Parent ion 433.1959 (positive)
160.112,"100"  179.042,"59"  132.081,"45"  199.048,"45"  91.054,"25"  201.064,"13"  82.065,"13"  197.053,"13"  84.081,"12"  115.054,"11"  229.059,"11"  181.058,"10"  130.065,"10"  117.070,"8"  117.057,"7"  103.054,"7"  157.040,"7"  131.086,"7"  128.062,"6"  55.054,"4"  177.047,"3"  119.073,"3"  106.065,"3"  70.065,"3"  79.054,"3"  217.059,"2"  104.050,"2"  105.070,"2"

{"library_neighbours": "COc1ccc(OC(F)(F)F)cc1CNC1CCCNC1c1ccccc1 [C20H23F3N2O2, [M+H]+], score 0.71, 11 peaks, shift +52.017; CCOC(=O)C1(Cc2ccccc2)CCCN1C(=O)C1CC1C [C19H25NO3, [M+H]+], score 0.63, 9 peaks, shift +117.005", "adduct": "[M+H]+", "formula": "C21H23F3N6O", "name": "Vofopitant", "smiles": "COc1ccc(-n2nnnc2C(F)(F)F)cc1CNC1CCCNC1c1ccccc1", "instrument": "Orbitrap ID-X", "collision_energy": "60% (normalized)"}
